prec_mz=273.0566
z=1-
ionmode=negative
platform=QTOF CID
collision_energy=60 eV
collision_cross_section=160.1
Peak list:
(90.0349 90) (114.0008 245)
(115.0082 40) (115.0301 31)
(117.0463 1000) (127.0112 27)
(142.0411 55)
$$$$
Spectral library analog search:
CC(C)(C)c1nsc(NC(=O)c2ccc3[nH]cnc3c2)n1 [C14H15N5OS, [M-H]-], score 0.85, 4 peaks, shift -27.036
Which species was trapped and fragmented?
[M-H]-
Candidate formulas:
C11H10N6OS (+0.7 ppm), C8H8F2N6O3 (+4.7 ppm), C6H10F4N6S (+5.5 ppm), C13H16F2S2 (-8.3 ppm); 44 CHNOPSFCl formulas within 10 ppm
Formula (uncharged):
C11H10N6OS
What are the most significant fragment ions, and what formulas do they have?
117.0463 C7H5N2-; 115.0301 C7H3N2-; 115.0082 C2H3N4S-; 90.0349 C6H4N-
Notes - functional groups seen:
amide; nitrile; thioether; benzene ring
Canonical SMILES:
N#Cc1ccc(NC(=O)CSc2nnc(N)[nH]2)cc1
